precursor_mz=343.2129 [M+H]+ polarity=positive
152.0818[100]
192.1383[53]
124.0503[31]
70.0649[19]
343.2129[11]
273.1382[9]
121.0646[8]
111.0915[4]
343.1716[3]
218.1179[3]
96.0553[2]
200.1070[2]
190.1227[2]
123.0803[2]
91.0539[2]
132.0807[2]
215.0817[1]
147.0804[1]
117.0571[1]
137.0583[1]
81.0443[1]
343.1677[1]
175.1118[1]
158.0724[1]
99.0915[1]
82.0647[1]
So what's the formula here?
C19H26N4O2
Loss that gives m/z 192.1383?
C7H9N3O
Class-specific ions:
70.0649 = pyrrolinium (proline/pyrrolidine immonium)
What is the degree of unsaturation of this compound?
9
Resolved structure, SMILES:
CCc1cc(NC(=O)N2CCCC2Cc2cccc(OC)c2)n(C)n1
Which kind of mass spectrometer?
Orbitrap ID-X
Collision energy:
merged NCE 20/30/60
